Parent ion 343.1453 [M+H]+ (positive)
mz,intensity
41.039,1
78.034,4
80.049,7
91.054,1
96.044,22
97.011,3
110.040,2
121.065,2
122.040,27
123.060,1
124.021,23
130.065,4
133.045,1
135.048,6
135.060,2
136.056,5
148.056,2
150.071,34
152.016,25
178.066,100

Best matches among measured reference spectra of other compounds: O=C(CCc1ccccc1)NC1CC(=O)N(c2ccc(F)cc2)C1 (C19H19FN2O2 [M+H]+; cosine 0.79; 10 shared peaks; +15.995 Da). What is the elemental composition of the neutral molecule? C19H19FN2O3. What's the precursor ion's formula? C19H20FN2O3+. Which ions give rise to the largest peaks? 178.066 C10H9FNO+; 150.071 C9H9FN+; 122.040 C7H5FN+; 96.044 C5H6NO+; 80.049 C5H6N+. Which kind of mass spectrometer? Orbitrap ID-X. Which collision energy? 60% (normalized).
